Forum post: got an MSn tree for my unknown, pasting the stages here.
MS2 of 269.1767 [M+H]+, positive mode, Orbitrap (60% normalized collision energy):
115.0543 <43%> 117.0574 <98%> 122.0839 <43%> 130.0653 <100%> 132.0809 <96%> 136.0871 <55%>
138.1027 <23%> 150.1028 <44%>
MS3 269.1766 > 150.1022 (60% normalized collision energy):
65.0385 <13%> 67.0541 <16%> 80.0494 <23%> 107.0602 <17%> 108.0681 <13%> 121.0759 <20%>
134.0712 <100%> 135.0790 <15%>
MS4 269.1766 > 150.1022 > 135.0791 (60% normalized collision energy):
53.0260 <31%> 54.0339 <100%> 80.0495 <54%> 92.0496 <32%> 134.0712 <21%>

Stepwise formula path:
C16H21N4+ -(C8H9N)-> C8H12N3+ -(CH3)-> C7H9N3+
Deduce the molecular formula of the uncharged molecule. C16H20N4
SMILES: CC(C)c1cc(N2CCCC2c2cccnc2)ncn1
